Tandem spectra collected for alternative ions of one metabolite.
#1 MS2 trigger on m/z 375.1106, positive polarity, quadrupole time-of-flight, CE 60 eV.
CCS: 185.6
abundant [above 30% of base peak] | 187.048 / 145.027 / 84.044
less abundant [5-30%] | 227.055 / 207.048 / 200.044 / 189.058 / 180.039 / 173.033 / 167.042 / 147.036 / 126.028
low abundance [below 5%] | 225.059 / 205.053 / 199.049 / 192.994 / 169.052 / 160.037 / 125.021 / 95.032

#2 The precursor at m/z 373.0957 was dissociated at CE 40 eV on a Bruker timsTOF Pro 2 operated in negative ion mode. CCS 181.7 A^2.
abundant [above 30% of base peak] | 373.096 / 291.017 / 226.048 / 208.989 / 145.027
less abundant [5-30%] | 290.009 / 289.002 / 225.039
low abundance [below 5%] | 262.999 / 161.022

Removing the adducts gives 374.1033 from 375.1106 as [M+H]+; 374.1030 from 373.0957 as [M-H]-.
- Which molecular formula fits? C15H17F3N4O2S
- Fragment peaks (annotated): from the [M-H]- precursor, 291.017 C9H6F3N4O2S-, 289.002 C9H4F3N4O2S-, 208.989 C7H4F3O2S-, 145.027 C7H4F3-
- 2D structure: O=S(=O)(Nc1ncn(C2CCCCC2)n1)c1cccc(C(F)(F)F)c1
- Substance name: N-(1-cyclohexyl-1H-1,2,4-triazol-3-yl)-3-(trifluoromethyl)benzene-1-sulfonamide
